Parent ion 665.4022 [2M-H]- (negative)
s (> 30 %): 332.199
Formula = C18H27N3O3
Fragments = 332.199 C18H26N3O3-
Instrument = Bruker timsTOF Pro 2
Collision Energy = 20 eV
Ccs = 267.7
